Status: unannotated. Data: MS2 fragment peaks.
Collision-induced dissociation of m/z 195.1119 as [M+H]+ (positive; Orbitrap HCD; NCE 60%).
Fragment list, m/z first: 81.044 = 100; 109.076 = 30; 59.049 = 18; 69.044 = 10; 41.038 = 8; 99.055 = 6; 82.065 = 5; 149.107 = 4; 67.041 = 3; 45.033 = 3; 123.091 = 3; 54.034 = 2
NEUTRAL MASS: 194.1055
NEUTRAL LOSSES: CH2O2 (formic acid (or H2O + CO)) to 149.107
FORMULA: C10H14N2O2
GROUPS: carboxylic acid; pyrazole
SMILES: CC(C)(C(=O)O)n1ccc(C2CC2)n1
